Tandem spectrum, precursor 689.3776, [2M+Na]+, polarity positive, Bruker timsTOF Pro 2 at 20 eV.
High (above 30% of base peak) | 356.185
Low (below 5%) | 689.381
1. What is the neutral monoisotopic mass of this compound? 333.1940
2. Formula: C19H27NO4
